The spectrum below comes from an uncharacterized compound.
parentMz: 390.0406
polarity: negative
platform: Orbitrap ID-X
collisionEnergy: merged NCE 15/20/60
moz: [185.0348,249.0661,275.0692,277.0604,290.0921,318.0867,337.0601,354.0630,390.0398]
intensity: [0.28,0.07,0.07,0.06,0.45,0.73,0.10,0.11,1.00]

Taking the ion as [M-H]-, the neutral mass is 390.0406 + 1.0073 = 391.0479 Da.
Exam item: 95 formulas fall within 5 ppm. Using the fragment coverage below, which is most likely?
C12H16Cl2N7O2P -0.4 ppm, 37%
C14H19Cl2F3NO2P -1.0 ppm, 53%
C10H19Cl2N5O5S -1.3 ppm, 61%
C9H16ClF5N3O4P -2.1 ppm, 46%
C18H15Cl2N3O3 -3.0 ppm, 61%
Candidate C18H15Cl2N3O3 preferred (-3.0 ppm, RDBE 12); candidates such as C10H19Cl2N5O5S achieve the same coverage only with more heteroatom kinds.
Main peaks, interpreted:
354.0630 C18H13ClN3O3-, loss of hydrogen chloride (ClH)
337.0601 C18H12ClN3O2-, loss of ClH2O
318.0867 C18H12N3O3-, loss of Cl2H2
290.0921 C17H12N3O2-, loss of CH2Cl2O
Output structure Cc1noc(C)c1-c1cc(Cl)c(Nc2ccccc2C(=O)NO)c(Cl)c1, formula C18H15Cl2N3O3.
